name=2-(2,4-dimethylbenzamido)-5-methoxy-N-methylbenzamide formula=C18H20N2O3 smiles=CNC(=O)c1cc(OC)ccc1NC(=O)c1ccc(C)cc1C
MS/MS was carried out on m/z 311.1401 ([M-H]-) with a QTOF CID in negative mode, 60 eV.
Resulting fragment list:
78.035=34 105.072=10 106.030=40 107.038=18 118.030=8 132.033=17 134.025=100 162.043=4 163.053=15 176.021=8 190.039=47 191.046=18 195.082=5 237.079=18 238.087=21 262.074=10 263.086=4 264.091=11 276.090=17 277.098=9
CCS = 180.1
